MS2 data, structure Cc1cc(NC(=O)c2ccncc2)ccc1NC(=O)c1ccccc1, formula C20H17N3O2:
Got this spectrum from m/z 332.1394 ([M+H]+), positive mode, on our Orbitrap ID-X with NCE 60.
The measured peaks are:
#m/z	INTENSITY	assignment
77.0386	12.3	C6H5+
78.0338	3.8	C5H4N+
79.0416	10.4	C5H5N+
95.0491	17.1
96.0444	2.7
105.0336	100.0	C7H5O+
106.0288	11.8	C6H4NO+
